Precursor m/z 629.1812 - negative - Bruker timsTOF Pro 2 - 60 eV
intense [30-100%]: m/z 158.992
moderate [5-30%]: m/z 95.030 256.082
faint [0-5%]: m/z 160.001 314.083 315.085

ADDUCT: [2M-H]-
FORMULA: C14H18FNO4S
SMILES: C1CCCC(N(CC(=O)O)S(=O)(=O)c2ccc(F)cc2)C1
NAME: 2-(N-cyclohexyl-4-fluorobenzenesulfonamido)acetic acid
